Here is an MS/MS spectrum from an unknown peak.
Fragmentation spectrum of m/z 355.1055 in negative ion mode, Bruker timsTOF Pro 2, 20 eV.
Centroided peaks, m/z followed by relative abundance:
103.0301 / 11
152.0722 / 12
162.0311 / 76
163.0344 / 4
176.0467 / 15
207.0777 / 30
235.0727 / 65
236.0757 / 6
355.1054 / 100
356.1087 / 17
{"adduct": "[M-H]-", "formula": "C17H16N4O5", "smiles": "COc1cc(NC(=O)Cn2c(-c3ccccn3)noc2=O)cc(OC)c1"}
